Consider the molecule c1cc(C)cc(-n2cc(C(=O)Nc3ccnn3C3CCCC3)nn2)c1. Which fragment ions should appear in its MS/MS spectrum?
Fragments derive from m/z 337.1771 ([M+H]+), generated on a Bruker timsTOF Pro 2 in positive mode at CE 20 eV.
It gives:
m/z 241.109;100  337.178;17  213.114;17  269.115;11  309.171;11  130.066;10  107.073;10  158.060;9
Collision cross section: 189.7
